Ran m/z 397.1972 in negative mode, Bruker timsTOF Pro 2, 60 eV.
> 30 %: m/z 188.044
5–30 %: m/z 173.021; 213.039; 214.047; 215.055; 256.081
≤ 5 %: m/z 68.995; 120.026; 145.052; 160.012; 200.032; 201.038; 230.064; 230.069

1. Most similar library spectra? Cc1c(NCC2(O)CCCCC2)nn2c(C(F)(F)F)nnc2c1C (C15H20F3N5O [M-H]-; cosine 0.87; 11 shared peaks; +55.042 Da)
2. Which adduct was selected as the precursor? [M-H]-
3. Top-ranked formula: C18H25F3N6O
4. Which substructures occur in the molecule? tertiary amine, piperidine, trifluoromethyl
5. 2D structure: Cc1c(NC2CCN(CC3CCOC3)CC2)nn2c(C(F)(F)F)nnc2c1C
